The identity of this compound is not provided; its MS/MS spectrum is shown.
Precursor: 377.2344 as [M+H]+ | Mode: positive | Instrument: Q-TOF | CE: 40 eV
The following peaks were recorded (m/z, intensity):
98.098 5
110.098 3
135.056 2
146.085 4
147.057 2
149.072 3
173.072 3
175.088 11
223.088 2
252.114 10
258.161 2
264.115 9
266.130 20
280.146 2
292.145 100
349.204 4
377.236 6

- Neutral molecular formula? C23H28N4O
- Report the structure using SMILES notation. O=C(c1ccc(N2CCC(N3CCCCC3)C2)nc1)N1CCc2ccccc21
- State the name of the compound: 1-{6-[3-(piperidin-1-yl)pyrrolidin-1-yl]pyridine-3-carbonyl}-2,3-dihydro-1H-indole
